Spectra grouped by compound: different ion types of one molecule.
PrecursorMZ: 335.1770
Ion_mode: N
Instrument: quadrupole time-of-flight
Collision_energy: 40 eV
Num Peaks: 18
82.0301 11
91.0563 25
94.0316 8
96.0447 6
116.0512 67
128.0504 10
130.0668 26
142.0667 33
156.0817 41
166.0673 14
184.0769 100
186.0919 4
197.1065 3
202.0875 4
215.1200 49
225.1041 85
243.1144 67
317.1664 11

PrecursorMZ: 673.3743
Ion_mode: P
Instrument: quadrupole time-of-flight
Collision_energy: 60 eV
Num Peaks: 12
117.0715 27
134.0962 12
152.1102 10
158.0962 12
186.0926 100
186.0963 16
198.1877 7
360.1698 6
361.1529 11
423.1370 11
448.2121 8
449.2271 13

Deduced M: 336.1843 from 335.1770 as [M-H]-; 336.1835 from 673.3743 as [2M+H]+.
{"formula": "C21H24N2O2", "fragments": "from the [M-H]- precursor, 243.1144 C14H15N2O2-; 225.1041 C14H13N2O-; 215.1200 C13H15N2O-; 184.0769 C12H10NO-; 116.0512 C8H6N-", "smiles": "O=C(CCCc1c[nH]c2ccccc12)NCC(O)Cc1ccccc1"}
